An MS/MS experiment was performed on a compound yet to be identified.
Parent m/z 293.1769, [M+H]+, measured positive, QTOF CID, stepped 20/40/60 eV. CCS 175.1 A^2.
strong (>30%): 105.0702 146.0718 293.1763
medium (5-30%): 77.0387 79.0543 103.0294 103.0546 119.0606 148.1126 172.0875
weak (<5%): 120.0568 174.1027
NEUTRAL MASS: 292.1688
PRECURSOR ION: C18H21N4+
FRAGMENTS: 172.0875 C10H10N3+; 148.1126 C10H14N+; 146.0718 C8H8N3+; 105.0702 C8H9+; 103.0546 C8H7+; 103.0294 C6H3N2+; 79.0543 C6H7+; 77.0387 C6H5+
DIAGNOSTIC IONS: 77.0387 = phenyl
FORMULA: C18H20N4
RDBE: 11
GROUPS: tertiary amine; aniline nitrogen; nitrile; benzene ring; pyridine; piperazine
SMILES: C(#N)c1ccnc(N2CCN(CCc3ccccc3)CC2)c1
